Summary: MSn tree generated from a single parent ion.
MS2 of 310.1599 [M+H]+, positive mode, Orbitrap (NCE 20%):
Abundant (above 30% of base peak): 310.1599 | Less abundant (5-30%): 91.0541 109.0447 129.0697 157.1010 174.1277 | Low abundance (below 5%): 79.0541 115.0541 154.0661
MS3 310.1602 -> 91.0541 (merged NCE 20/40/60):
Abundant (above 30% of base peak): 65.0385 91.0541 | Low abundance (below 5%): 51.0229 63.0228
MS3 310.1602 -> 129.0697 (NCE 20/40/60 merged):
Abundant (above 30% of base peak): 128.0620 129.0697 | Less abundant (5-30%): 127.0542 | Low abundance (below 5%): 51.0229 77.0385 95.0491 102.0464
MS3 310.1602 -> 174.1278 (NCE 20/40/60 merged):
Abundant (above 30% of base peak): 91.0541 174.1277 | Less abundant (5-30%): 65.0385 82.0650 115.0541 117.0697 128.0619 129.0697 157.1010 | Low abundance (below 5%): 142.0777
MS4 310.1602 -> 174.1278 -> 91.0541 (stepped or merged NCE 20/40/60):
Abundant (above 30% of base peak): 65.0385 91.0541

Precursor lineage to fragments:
C20H21FNO+ -(C13H14FNO)-> C7H7+
C20H21FNO+ -(C10H12FNO)-> C10H9+
C20H21FNO+ -(C8H5FO)-> C12H16N+ -(C5H9N)-> C7H7+
1. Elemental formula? C20H20FNO
2. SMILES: O=C(Cc1ccc(F)cc1)N1CC2(CC(c3ccccc3)C2)C1
